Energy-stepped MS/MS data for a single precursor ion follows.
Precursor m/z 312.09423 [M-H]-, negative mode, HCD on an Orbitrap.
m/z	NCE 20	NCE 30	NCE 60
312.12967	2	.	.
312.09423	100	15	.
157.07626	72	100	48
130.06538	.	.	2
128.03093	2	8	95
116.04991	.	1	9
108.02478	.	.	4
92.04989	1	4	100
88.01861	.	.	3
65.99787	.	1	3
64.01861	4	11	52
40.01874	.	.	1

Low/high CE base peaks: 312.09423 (C17H12F2N3O-) / 92.04989 (C6H6N-).
fragments: 157.07626 C10H9N2-, 128.03093 C6H4F2N-, 92.04989 C6H6N-, 64.01861 C4H2N-
formula: C17H13F2N3O
smiles: Cc1c(C(=O)Nc2cc(F)cc(F)c2)cnn1-c1ccccc1
name: N-(3,5-difluorophenyl)-5-methyl-1-phenyl-1H-pyrazole-4-carboxamide
